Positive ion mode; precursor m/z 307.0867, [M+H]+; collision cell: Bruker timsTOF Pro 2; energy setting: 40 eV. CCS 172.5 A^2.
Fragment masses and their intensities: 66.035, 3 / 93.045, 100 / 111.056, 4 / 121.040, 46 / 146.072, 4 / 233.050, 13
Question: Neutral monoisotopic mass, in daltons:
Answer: 306.0787
Question: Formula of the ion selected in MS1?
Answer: C13H15N4O3S+
Question: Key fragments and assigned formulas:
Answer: 233.050 C10H9N4OS+, 121.040 C6H5N2O+, 93.045 C5H5N2+
Question: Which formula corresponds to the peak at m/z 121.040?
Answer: C6H5N2O+
Question: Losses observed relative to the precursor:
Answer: C3H6O2 (C3H6O2 (methyl acetate or propionic acid)) to 233.050
Question: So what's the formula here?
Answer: C13H14N4O3S
Question: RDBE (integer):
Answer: 9
Question: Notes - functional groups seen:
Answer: ester; amide; thiazole
Question: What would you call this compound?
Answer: ethyl 2-[2-(5-methylpyrazine-2-amido)-1,3-thiazol-4-yl]acetate
Question: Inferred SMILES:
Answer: CCOC(=O)Cc1csc(NC(=O)c2cnc(C)cn2)n1
